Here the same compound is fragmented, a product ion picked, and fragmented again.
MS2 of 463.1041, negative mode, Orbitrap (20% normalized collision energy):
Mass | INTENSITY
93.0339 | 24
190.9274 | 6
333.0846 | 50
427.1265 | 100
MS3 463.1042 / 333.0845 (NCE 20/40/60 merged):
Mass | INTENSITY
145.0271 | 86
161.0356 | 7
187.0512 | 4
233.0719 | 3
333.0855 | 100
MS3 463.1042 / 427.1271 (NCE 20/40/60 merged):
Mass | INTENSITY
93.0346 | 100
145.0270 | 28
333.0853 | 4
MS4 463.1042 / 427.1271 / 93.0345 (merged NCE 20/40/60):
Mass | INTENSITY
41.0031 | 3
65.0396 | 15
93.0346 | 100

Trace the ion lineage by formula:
C23H19ClF3N2O3-, minus ClH gives C23H18F3N2O3-, minus C17H13F3N2O2 gives C6H5O-
1. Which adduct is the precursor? [M+Cl]-
2. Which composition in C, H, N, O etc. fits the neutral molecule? C23H19F3N2O3
3. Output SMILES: O=C(NCCOc1ccccc1)c1ccccc1NC(=O)c1ccccc1C(F)(F)F
